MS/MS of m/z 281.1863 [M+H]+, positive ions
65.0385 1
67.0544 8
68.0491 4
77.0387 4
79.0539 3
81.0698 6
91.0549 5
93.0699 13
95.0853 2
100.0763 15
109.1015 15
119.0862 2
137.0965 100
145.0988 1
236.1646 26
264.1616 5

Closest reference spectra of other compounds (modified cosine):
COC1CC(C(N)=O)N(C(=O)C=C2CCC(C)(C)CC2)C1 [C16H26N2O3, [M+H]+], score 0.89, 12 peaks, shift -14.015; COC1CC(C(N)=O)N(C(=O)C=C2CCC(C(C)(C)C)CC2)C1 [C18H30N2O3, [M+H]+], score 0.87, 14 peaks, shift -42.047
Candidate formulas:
C15H24N2O3 (+1.2 ppm), C13H26F2N2S (+2.0 ppm), C8H21FN8O2 (+6.7 ppm), C15H27ClF2 (+7.5 ppm); 13 CHNOPSFCl formulas within 10 ppm
What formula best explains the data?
C15H24N2O3
Structure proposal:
COC1CC(C(N)=O)N(C(=O)C=C2CCC(C)CC2)C1
What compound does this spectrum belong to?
(2S,4S)-4-methoxy-1-[2-(4-methylcyclohexylidene)acetyl]pyrrolidine-2-carboxamide
Instrument:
Bruker timsTOF Pro 2
Energy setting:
20/40/60 eV combined
CCS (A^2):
169.3
